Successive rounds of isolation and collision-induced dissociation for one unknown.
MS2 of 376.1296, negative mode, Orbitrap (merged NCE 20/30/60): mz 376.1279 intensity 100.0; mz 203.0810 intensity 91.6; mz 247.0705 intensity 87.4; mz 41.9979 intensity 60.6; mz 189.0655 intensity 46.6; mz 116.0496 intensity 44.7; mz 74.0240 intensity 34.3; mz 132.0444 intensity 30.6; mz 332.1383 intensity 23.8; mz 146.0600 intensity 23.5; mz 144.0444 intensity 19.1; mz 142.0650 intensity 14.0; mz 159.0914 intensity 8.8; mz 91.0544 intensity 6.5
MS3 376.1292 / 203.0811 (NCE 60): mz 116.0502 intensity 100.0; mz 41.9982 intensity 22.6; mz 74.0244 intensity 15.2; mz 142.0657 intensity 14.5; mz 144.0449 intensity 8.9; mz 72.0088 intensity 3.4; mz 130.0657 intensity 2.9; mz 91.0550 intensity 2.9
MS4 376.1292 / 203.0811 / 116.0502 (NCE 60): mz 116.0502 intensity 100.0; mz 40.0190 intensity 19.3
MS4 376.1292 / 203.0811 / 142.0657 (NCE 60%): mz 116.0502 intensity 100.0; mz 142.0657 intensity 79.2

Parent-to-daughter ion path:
C21H18N3O4-, minus C10H7NO2 gives C11H11N2O2-, minus C3H5NO2 gives C8H6N-
C21H18N3O4-, minus C10H7NO2 gives C11H11N2O2-, minus CH3NO2 gives C10H8N-
- What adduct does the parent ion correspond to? [M-H]-
- What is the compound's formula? C21H19N3O4
- Structure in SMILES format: O=C(CN1Cc2ccccc2C1=O)NC(Cc1c[nH]c2ccccc12)C(=O)O
